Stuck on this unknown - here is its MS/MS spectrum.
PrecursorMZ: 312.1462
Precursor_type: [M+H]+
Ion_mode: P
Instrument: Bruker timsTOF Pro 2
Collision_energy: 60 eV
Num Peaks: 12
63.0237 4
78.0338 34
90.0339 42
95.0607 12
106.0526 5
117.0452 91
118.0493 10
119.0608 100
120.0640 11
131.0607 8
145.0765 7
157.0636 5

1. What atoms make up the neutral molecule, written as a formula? C16H17N5O2
2. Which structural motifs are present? amide, methoxy, nitrile, pyridine, pyrrolidine, imidazole
3. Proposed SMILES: COC1CC(c2ncc[nH]2)N(C(=O)c2ccc(C#N)c(C)n2)C1
